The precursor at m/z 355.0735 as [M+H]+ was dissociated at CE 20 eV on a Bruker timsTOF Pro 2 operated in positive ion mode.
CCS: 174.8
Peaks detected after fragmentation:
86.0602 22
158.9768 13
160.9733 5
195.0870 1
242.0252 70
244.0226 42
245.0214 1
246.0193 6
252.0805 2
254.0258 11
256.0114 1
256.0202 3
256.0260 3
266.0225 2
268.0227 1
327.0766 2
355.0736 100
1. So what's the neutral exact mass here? 354.0650
2. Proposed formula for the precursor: C15H17Cl2N4O2+
3. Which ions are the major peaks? 254.0258 C11H10Cl2N3+, 242.0252 C10H10Cl2N3+, 158.9768 C7H5Cl2+, 86.0602 C4H8NO+
4. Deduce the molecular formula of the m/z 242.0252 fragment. C10H10Cl2N3+
5. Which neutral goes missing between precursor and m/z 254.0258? C4H7NO2
6. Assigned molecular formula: C15H16Cl2N4O2
7. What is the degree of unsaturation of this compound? 9
8. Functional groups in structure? amide; secondary amine; benzene ring; morpholine; pyrazole; aryl chloride
9. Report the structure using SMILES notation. O=C(Nc1ccnn1Cc1cccc(Cl)c1Cl)C1CNCCO1
